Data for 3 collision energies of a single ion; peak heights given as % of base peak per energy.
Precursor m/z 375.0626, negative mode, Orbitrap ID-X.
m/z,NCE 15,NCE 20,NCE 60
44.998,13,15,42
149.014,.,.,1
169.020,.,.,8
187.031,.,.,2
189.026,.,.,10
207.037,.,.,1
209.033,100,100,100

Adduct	[M+HCOO]-
Formula	C14H13F3N2O2S
Smiles	CC(CS(C)(=O)=O)n1ccc2c(C(F)(F)F)c(C#N)ccc21
